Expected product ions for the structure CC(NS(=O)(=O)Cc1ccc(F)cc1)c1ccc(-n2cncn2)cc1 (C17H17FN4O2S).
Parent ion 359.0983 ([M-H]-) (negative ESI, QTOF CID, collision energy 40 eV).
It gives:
LOW (≤ 5 %): 77.967 | MID (5–30 %): 64.971, 144.057, 235.030 | HIGH (> 30 %): 63.963
